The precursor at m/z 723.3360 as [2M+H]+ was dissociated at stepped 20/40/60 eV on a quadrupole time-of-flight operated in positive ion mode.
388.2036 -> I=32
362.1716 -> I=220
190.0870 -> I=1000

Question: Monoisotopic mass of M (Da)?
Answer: 361.1638
Question: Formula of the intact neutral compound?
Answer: C18H23N3O5
Question: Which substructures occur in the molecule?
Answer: ester, amide, imide, aniline nitrogen, urea, benzene ring, morpholine
Question: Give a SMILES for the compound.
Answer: CC(OC(=O)c1ccc(N2CCOCC2)cc1)C(=O)NC(=O)NC1CC1
